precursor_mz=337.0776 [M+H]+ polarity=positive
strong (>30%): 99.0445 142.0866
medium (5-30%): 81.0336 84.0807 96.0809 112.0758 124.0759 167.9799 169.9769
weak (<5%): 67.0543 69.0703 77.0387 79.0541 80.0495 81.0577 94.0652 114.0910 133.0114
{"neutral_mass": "336.0699", "formula": "C16H17ClN2O2S", "smiles": "O=C(O)C1CCN(Cc2nc(-c3cccc(Cl)c3)cs2)CC1", "instrument": "Bruker timsTOF Pro 2", "collision_energy": "60 eV", "ccs": "181.2"}
